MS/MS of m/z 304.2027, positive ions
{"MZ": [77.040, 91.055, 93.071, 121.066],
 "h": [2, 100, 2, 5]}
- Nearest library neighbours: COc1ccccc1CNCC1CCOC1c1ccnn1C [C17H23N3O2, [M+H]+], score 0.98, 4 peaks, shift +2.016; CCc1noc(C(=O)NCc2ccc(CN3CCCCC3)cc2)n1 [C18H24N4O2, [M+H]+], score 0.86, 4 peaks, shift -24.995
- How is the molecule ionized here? [M+H]+
- What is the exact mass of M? 303.1947
- Composition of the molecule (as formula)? C17H25N3O2
- Formula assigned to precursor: C17H26N3O2+
- Record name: [2-(5-tert-butyl-1,2,4-oxadiazol-3-yl)propan-2-yl][(2-methoxyphenyl)methyl]amine
- Propose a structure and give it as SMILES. n1oc(C(C)(C)C)nc1C(C)(C)NCc1ccccc1OC
- Instrument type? Bruker timsTOF Pro 2
- Collision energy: 60 eV
- Collision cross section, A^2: 177.4
